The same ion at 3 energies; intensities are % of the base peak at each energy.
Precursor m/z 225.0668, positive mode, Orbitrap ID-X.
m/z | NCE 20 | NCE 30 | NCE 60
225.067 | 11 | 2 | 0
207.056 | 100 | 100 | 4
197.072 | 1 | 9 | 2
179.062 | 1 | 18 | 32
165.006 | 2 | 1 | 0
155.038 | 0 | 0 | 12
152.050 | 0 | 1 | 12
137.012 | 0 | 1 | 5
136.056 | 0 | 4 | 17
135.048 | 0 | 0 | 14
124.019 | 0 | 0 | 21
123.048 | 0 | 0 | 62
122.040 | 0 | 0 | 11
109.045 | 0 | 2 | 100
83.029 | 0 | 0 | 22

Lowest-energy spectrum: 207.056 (C10H8FN2O2+) on top. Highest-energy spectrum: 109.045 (C7H6F+) on top.
1. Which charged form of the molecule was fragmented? [M+H]+
2. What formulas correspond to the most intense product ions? 207.056 C10H8FN2O2+; 179.062 C9H8FN2O+; 155.038 C7H6FNO2+; 152.050 C8H7FNO+; 136.056 C8H7FN+; 135.048 C8H6FN+; 124.019 C6H3FNO+; 123.048 C7H6FN+
3. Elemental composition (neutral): C10H9FN2O3
4. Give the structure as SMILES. O=C(O)c1cc(N2CCNC2=O)ccc1F
